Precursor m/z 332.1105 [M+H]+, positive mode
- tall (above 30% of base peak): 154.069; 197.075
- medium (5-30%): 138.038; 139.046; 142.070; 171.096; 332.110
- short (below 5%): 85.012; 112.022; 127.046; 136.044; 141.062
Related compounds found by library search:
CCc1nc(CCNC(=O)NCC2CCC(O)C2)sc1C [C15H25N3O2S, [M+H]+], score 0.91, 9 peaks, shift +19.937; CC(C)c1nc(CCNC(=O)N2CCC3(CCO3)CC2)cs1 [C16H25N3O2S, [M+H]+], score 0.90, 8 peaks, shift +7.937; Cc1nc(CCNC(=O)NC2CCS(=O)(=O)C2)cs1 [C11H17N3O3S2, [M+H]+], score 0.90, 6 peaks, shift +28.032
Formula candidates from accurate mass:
C13H21N3O3S2 (+2.4 ppm), C11H18FN7S2 (-5.1 ppm), C13H18FN3O4S (+9.1 ppm); 63 CHNOPSFCl formulas within 10 ppm
Best-fit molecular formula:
C13H21N3O3S2
Parent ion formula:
C13H22N3O3S2+
Proposed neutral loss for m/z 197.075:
C4H9NO2S
Proposed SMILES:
CC(C)c1nc(CCNC(=O)NC2CCS(=O)(=O)C2)cs1
Any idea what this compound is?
1-(1,1-dioxo-1lambda6-thiolan-3-yl)-3-{2-[2-(propan-2-yl)-1,3-thiazol-4-yl]ethyl}urea
Instrument:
Bruker timsTOF Pro 2
Energy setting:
stepped 20/40/60 eV
CCS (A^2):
178.8
